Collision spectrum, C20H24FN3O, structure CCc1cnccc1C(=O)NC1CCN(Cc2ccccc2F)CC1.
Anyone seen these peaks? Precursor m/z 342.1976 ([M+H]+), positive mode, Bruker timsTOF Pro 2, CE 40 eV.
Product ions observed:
peak 82.0654 2, peak 83.0292 3, peak 106.0652 3, peak 109.0451 100, peak 134.0606 10, peak 192.1190 18
